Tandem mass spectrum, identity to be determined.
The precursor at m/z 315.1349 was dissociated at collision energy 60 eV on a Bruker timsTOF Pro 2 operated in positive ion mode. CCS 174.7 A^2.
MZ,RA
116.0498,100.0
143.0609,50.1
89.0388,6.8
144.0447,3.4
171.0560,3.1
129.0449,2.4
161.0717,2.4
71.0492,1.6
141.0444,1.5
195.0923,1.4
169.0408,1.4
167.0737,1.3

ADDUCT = [M+H]+
FORMULA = C17H18N2O4
SMILES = CCOC(=O)c1cc(NC(=O)C2CCCO2)c2ccccc2n1
NAME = ethyl 4-(oxolane-2-amido)quinoline-2-carboxylate
